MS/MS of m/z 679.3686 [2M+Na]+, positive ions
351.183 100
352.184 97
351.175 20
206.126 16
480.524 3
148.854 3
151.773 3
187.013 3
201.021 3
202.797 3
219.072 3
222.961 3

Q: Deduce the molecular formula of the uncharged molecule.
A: C18H24N4O2
Q: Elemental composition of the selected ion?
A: C36H48N8NaO4+
Q: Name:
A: 3-[4-(1-ethyl-1H-pyrazol-5-yl)piperidine-1-carbonyl]-4,5,6,7-tetrahydro-1,2-benzoxazole
Q: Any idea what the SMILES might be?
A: CCn1nccc1C1CCN(C(=O)c2noc3c2CCCC3)CC1
Q: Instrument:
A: Bruker timsTOF Pro 2
Q: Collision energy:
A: 20/40/60 eV combined
Q: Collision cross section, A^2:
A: 266.4
